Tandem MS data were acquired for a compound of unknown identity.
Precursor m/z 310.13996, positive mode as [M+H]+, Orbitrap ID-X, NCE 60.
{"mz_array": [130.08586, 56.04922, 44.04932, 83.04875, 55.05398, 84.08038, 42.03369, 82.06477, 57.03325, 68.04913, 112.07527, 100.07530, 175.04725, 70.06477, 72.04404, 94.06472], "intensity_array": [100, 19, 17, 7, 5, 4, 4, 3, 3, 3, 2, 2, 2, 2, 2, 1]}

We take [M+H]+, so the intact neutral weighs 310.13996 - 1.0073 = 309.1327 Da.
There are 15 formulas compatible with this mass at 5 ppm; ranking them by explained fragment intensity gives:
C14H19N3O5 +0.7 ppm, 100%
C12H21F2N3O2S +1.4 ppm, 100%
C11H20FN3O6 -3.0 ppm, 100%
C12H24NO6P -4.7 ppm, 100%
C9H20ClN7O3 +3.5 ppm, 99%
Candidate C14H19N3O5 preferred (+0.7 ppm, RDBE 7); candidates such as C11H20FN3O6 achieve the same coverage only with more heteroatom kinds.
Given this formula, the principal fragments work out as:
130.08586 C6H12NO2+, loss of C8H8N2O3
84.08038 C5H10N+, loss of C9H10N2O5
83.04875 C5H7O+, loss of C9H13N3O4
56.04922 C3H6N+, loss of C11H14N2O5
55.05398 C4H7+, loss of C10H13N3O5
44.04932 C2H6N+, loss of C12H14N2O5
42.03369 C2H4N+, loss of C12H16N2O5
Annotation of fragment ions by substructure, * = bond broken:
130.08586 *CN1CC(O)CC1CO
We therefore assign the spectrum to c1(NC(=O)CCN2CC(O)CC2CO)ccccc1[N+](=O)[O-], a compound of formula C14H19N3O5.
